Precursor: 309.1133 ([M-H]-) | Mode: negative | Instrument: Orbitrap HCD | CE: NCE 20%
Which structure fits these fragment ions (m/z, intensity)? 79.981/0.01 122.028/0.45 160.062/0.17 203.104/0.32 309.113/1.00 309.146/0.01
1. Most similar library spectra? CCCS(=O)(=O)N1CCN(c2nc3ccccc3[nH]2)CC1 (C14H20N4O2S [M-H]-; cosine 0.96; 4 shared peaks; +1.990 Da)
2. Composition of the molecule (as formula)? C12H18N6O2S
3. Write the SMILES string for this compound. CCCS(=O)(=O)NCCNc1ccc(-n2cccn2)nn1
